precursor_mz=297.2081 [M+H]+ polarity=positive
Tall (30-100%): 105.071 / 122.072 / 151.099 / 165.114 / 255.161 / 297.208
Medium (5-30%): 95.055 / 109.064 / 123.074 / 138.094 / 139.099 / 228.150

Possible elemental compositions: C15H25FN4O (-1.4 ppm), C18H24N4 (+2.5 ppm), C14H29FO5 (+3.1 ppm); 13 CHNOPSFCl formulas within 10 ppm
What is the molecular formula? C18H24N4
Which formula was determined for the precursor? C18H25N4+
Which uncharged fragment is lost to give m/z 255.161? C3H6
Sum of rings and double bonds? 9
What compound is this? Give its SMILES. Cc1ccc(C2CC(C)N(c3ccnc(N(C)C)n3)C2)cc1
MS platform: Bruker timsTOF Pro 2
Energy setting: 40 eV
Collision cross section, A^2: 177.8
